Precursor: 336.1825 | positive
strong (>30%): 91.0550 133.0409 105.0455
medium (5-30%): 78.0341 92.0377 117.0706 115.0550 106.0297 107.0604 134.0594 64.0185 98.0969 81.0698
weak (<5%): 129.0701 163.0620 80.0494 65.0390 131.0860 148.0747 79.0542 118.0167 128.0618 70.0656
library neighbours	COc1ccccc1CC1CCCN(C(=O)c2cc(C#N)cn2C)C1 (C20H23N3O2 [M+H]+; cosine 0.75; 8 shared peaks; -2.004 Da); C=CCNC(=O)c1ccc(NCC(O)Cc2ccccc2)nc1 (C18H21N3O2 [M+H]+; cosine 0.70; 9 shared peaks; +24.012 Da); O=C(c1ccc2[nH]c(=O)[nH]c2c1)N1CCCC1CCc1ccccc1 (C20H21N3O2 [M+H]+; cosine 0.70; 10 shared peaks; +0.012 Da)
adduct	[M+H]+
candidate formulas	C19H21N5O (+1.8 ppm), C15H26FNO6 (+2.4 ppm), C8H24ClF2N9O (-2.4 ppm), C11H25N7O3S (+3.8 ppm), C16H25N5OS (-8.2 ppm); 28 CHNOPSFCl formulas within 10 ppm
formula	C19H21N5O
diagnostic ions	91.0550 = benzyl/tropylium
smiles	N1(C(=O)c2cnc3c(c2)nnn3C)CCCC1CCc1ccccc1
instrument	Bruker timsTOF Pro 2
collision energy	60 eV
ccs	175.2
